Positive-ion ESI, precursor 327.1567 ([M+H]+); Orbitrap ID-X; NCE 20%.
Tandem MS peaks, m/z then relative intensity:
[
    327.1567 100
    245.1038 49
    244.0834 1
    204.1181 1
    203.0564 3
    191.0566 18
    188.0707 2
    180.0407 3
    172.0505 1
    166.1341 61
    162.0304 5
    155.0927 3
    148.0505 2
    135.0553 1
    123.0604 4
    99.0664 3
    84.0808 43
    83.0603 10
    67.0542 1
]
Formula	C16H18N6O2
Groups	amide, pyridine, piperidine, imidazole, pyrazole
Smiles	Cc1cnn(C2CCN(C(=O)c3ccnc4[nH]c(=O)[nH]c34)CC2)c1
